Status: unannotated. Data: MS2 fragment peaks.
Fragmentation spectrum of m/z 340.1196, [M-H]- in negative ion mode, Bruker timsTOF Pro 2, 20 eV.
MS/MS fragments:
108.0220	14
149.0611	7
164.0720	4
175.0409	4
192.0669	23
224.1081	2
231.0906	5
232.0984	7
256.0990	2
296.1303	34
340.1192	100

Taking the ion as [M-H]-, the neutral mass is 340.1196 + 1.0073 = 341.1269 Da.
Entry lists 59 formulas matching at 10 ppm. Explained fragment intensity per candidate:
C12H19N7O3S -0.4 ppm, 100%
C19H19NO5 +1.6 ppm, 100%
C9H17F2N7O5 +2.8 ppm, 100%
Fragment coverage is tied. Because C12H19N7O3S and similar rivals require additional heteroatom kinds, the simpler C19H19NO5 is chosen (+1.6 ppm; RDBE 11).
Subformula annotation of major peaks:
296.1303 C18H18NO3-, loss of carbon dioxide (CO2)
232.0984 C13H14NO3-, loss of C6H4O2
231.0906 C13H13NO3-, loss of C6H5O2
192.0669 C10H10NO3-, loss of C9H8O2
175.0409 C10H7O3-, loss of C9H11NO2
164.0720 C9H10NO2-, loss of C10H8O3
149.0611 C9H9O2-, loss of C10H9NO3
108.0220 C6H4O2-, loss of C13H14NO3
Bond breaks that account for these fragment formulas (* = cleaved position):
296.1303 *c1cccc(CCNC(=O)C2Oc3ccccc3OC2C)c1
232.0984 *C(C)C(*)C(=O)NCCc1cccc(C(=O)O)c1
231.0906 *C(C)C(*)C(=O)NCCc1cccc(C(=O)O)c1
175.0409 *C(=O)C1Oc2ccccc2OC1C
These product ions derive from CC1Oc2ccccc2OC1C(=O)NCCc1cccc(C(=O)O)c1, molecular formula C19H19NO5.
